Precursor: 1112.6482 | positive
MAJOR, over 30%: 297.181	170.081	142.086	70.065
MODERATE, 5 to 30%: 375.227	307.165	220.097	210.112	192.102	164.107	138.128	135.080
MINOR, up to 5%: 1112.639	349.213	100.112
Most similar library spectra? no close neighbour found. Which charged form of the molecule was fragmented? [M+H]+. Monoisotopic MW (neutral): 1111.6417. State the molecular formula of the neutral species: C57H89N7O15. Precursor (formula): C57H90N7O15+. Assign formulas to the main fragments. 297.181 C15H25N2O4+; 170.081 C8H12NO3+; 142.086 C7H12NO2+; 100.112 C6H14N+; 70.065 C4H8N+. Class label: Organic acids and derivatives > Peptidomimetics. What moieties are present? lactone; amide; lactam; ketone; alcohol; methoxy; benzene ring. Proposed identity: Didemnin B. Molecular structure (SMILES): CCC(C)C1NC(=O)C(NC(=O)C(CC(C)C)N(C)C(=O)C2CCCN2C(=O)C(C)O)C(C)OC(=O)C(Cc2ccc(OC)cc2)N(C)C(=O)C2CCCN2C(=O)C(CC(C)C)NC(=O)C(C)C(=O)C(C(C)C)OC(=O)CC1O. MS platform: Orbitrap ID-X. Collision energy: NCE 20/30/60 merged.
